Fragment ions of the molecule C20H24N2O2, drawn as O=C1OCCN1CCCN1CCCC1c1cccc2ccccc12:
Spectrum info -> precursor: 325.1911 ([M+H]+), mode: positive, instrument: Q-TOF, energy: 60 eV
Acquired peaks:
Mass:
165.0706,166.0776,100.0395,141.0703,153.0701,128.0710,152.0625,179.0852,115.0545,178.0780,181.1015
INTENSITY:
999,519,235,188,108,95,52,45,44,37,34
assignment:
C13H9+,C13H10+,C4H6NO2+,C11H9+,C12H9+,C6H10NO2+,C12H8+,C14H11+,-,C14H10+,C14H13+
Collision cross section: 173.9
